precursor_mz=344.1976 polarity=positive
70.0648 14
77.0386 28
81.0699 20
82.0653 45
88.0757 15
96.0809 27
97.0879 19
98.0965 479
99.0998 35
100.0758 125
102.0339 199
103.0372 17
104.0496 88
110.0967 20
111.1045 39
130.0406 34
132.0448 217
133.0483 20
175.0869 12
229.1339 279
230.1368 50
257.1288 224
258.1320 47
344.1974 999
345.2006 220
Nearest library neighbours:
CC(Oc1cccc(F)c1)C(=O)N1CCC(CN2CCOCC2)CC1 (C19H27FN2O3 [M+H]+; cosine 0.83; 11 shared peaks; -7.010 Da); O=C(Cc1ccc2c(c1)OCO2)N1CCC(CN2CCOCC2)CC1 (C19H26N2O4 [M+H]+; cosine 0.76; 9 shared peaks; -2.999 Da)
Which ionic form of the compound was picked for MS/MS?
[M+H]+
Monoisotopic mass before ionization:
343.1896
Proposed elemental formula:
C19H25N3O3
What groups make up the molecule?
amide, tertiary amine, nitrile, benzene ring, piperidine, morpholine
Structure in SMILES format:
N#Cc1cccc(OCC(=O)N2CCC(CN3CCOCC3)CC2)c1
Which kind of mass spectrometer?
Bruker timsTOF Pro 2
Collision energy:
20/40/60 eV combined
CCS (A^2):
177.6
